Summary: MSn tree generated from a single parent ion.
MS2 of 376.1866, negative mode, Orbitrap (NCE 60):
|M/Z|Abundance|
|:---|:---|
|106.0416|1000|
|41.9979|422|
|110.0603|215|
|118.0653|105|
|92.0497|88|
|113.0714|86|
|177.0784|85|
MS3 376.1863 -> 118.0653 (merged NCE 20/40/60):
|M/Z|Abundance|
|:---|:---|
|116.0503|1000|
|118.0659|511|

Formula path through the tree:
C19H26N3O5- -(C11H18N2O5)-> C8H8N-
Which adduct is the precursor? [M-H]-
Write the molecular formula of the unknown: C19H27N3O5
Predicted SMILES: C1(C(=O)NCCc2ccc(C(=O)O)cc2OC)CCN(C(=O)N(C)C)CC1
